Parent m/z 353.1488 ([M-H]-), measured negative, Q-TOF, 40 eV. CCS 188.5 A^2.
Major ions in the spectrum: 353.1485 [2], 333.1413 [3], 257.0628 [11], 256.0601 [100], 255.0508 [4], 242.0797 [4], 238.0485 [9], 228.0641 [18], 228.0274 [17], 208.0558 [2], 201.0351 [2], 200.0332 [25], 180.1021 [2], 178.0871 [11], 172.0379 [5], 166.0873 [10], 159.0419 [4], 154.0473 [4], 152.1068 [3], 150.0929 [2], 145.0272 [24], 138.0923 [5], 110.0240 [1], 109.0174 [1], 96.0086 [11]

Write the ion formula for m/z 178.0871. C10H12NO2-
Predicted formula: C18H21F3N2O2
Sum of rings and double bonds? 8
Suggested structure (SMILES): O=C(NCc1ccc(C(F)(F)F)cc1)C1CC(=O)N(C2CCCC2)C1
